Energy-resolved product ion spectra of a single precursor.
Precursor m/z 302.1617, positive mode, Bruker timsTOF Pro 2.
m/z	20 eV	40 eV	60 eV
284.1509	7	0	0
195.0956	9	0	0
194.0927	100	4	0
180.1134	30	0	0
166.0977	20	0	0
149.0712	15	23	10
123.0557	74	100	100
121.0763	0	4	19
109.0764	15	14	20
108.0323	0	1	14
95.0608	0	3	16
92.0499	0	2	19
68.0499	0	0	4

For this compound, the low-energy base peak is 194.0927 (C9H12N3O2+) and the high-energy base peak is 123.0557 (C6H7N2O+).
How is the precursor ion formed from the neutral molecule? [M+H]+
Assign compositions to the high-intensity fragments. 194.0927 C9H12N3O2+; 180.1134 C9H14N3O+; 166.0977 C8H12N3O+; 149.0712 C8H9N2O+; 123.0557 C6H7N2O+; 121.0763 C7H9N2+; 109.0764 C6H9N2+; 95.0608 C5H7N2+
Which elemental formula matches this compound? C15H19N5O2
What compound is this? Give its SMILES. CCc1[nH]ncc1C(=O)N(C)CC(=O)Nc1cc(C)ccn1
